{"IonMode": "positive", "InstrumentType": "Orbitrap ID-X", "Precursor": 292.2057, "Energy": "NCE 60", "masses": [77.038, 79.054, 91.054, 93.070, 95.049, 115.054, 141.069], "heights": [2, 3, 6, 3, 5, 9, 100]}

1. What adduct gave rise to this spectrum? [M+H]+
2. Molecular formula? C21H25N
3. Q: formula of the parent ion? C21H26N+
4. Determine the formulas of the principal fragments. 141.069 C11H9+, 115.054 C9H7+, 91.054 C7H7+
5. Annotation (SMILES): CN(CC=CC#CC(C)(C)C)Cc1cccc2ccccc12
6. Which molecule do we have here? terbinafine
